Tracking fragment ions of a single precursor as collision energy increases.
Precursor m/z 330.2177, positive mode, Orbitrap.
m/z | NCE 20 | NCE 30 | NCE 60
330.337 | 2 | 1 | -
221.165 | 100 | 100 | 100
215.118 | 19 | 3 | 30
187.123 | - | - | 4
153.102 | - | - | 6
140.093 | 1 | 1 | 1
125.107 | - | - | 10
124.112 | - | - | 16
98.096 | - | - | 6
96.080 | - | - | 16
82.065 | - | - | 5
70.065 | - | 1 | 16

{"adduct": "[M+H]+", "fragments": "221.165 C13H21N2O+; 215.118 C13H15N2O+; 125.107 C7H13N2+; 124.112 C8H14N+; 96.080 C6H10N+; 70.065 C4H8N+", "formula": "C19H27N3O2", "smiles": "Cc1cc(OCC2CCN(C3CCN(C4CC4)C3=O)CC2)ccn1"}
